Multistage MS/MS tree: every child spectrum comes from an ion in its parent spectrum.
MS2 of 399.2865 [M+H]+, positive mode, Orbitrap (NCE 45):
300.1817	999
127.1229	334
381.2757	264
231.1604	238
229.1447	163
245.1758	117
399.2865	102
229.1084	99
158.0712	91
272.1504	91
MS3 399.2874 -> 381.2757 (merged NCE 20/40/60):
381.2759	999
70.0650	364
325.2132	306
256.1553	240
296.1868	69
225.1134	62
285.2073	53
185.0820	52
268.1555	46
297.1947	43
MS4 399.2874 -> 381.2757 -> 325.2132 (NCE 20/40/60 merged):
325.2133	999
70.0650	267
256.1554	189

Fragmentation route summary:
C22H35N6O+ -(H2O)-> C22H33N6+ -(C4H8)-> C18H25N6+
Determine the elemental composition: C22H34N6O. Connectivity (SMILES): CCN(CC)c1nc(C(=O)N2CCN(CC(C)C)CC2)nc2nc(C)cc(C)c12. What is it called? N,N-DIETHYL-5,7-DIMETHYL-2-[4-(2-METHYLPROPYL)PIPERAZINE-1-CARBONYL]PYRIDO[2,3-D]PYRIMIDIN-4-AMINE.
